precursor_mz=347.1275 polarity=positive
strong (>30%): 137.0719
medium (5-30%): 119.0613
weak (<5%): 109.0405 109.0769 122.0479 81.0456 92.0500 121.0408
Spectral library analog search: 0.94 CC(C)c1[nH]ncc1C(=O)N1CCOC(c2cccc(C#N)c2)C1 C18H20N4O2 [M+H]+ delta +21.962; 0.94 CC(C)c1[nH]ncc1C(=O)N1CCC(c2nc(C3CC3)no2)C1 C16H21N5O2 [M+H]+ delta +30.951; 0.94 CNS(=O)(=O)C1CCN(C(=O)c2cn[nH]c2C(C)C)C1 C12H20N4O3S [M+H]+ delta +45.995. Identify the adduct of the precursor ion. [M+H]+. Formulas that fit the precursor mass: C10H19ClN10S (-0.3 ppm), C17H19ClN4O2 (+1.6 ppm), C8H20F2N8OS2 (+9.4 ppm), C9H20ClFN6O5 (+10.0 ppm); 90 CHNOPSFCl formulas within 10 ppm. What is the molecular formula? C17H19ClN4O2. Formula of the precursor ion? C17H20ClN4O2+. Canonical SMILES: CC(C)c1[nH]ncc1C(=O)NC1CCN(c2cccc(Cl)c2)C1=O. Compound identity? N-[1-(3-chlorophenyl)-2-oxopyrrolidin-3-yl]-5-(propan-2-yl)-1H-pyrazole-4-carboxamide. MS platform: Bruker timsTOF Pro 2. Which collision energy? 40 eV. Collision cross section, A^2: 189.4.
